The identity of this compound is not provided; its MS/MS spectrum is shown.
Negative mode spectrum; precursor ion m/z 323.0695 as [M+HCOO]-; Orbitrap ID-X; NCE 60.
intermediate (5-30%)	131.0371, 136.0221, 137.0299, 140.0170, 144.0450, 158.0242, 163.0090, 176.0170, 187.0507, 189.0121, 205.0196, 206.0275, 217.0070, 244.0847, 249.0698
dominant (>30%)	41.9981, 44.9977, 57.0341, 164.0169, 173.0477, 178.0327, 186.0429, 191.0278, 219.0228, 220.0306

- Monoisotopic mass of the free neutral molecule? 278.0725
- formula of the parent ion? C14H15N2O5S-
- Fragment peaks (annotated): 220.0306 C10H8N2O2S-; 219.0228 C10H7N2O2S-; 191.0278 C9H7N2OS-; 178.0327 C9H8NOS-; 176.0170 C9H6NOS-; 164.0169 C8H6NOS-; 57.0341 C3H5O-; 41.9981 CNO-
- What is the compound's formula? C13H14N2O3S
- Can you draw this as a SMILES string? CC1(O)CN(C(=O)c2ccc3c(c2)NC(=O)CS3)C1
